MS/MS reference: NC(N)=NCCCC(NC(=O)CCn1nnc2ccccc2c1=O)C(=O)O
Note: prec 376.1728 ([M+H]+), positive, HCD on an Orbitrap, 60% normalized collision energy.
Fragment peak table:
70.065	100
146.060	20
72.080	13
121.028	13
132.044	13
112.086	7
60.055	7
97.076	7
71.049	7
115.086	6
95.060	5
114.055	5
130.097	5
120.044	4
105.033	4
55.018	4
